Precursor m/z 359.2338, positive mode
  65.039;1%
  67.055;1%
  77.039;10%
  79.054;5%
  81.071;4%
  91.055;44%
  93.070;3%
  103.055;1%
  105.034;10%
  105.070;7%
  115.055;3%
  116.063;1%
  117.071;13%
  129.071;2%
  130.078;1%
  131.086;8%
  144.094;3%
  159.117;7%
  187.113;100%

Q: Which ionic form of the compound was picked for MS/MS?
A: [M+H]+
Q: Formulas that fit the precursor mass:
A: C19H35O4P (-2.2 ppm), C21H30N2O3 (+2.5 ppm), C15H31N6O2P (+5.3 ppm), C26H30O (-8.8 ppm); 29 CHNOPSFCl formulas within 10 ppm
Q: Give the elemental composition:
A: C21H30N2O3
Q: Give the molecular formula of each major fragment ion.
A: 187.113 C13H15O+; 159.117 C12H15+; 131.086 C10H11+; 117.071 C9H9+; 105.070 C8H9+; 105.034 C7H5O+; 91.055 C7H7+; 77.039 C6H5+
Q: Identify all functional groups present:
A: amide; benzene ring
Q: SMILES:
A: C1COCCC1C(CC(N)=O)NC(=O)c1ccc(C2CCCCC2)cc1
Q: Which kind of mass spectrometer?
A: Bruker timsTOF Pro 2
Q: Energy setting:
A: 60 eV
Q: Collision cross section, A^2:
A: 198.9
